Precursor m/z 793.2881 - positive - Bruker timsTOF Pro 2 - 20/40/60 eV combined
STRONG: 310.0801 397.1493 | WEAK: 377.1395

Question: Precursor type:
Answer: [2M+H]+
Question: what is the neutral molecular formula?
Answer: C18H19F3N4O3
Question: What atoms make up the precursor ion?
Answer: C36H39F6N8O6+
Question: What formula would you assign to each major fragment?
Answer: 310.0801 C14H11F3N3O2+
Question: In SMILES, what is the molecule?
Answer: Cc1ccc(NC(=O)c2cnn(C)c2C(F)(F)F)cc1C(=O)N1CCOCC1
